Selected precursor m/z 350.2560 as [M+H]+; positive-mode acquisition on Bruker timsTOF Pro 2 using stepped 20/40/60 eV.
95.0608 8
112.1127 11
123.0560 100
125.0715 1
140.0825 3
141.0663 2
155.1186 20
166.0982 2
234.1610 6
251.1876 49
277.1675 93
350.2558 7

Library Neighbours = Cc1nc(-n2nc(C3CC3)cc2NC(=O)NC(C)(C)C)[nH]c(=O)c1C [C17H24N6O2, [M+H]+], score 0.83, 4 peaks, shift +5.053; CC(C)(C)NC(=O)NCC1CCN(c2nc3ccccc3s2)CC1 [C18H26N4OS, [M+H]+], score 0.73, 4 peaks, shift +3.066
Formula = C18H31N5O2
Precursor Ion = C18H32N5O2+
Fragments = 277.1675 C14H21N4O2+; 251.1876 C13H23N4O+; 155.1186 C8H15N2O+; 123.0560 C6H7N2O+; 112.1127 C7H14N+
Smiles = CCc1nc(C(=O)N2CCCC(C(C)NC(=O)NC(C)(C)C)C2)c[nH]1
